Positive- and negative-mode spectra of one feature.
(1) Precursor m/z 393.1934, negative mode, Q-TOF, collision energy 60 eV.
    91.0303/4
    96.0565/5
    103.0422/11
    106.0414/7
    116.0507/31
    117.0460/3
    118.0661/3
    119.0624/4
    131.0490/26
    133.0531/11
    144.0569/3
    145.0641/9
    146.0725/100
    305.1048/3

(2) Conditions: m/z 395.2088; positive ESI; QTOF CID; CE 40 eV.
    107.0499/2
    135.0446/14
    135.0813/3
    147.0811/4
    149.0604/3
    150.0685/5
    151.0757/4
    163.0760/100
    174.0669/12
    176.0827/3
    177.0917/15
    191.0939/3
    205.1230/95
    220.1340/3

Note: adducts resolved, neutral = 394.2007 from 393.1934 as [M-H]-; 394.2015 from 395.2088 as [M+H]+.
MolecularFormula:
C22H26N4O3
Key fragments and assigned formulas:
from the [M+H]+ precursor, 205.1230 C13H17O2+, 177.0917 C11H13O2+, 174.0669 C9H8N3O+, 163.0760 C10H11O2+, 135.0446 C8H7O2+
Any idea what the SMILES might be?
Cc1cc2ncc(C(=O)NC(c3ccc4c(c3)OCCCO4)C(C)C)c(C)n2n1
